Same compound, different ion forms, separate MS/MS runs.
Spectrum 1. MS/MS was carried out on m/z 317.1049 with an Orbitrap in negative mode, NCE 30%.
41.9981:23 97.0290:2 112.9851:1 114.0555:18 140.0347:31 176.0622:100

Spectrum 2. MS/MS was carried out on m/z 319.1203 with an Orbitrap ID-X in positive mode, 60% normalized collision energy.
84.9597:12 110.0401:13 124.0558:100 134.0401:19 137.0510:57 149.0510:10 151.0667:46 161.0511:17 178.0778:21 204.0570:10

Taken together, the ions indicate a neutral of 318.1122 from 317.1049 as [M-H]-, 318.1130 from 319.1203 as [M+H]+.
{"formula": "C15H15FN4O3", "fragments": "from the [M+H]+ precursor, 204.0570 C10H7FN3O+, 178.0778 C9H9FN3+, 161.0511 C9H6FN2+", "smiles": "C(=O)(O)C1CC(NC(=O)Nc2ccnn2-c2ccc(F)cc2)C1"}
